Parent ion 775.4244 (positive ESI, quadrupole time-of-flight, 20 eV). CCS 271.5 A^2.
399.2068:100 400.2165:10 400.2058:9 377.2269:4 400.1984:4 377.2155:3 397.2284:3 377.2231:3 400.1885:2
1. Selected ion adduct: [2M+Na]+
2. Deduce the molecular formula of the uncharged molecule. C21H29FN2O3
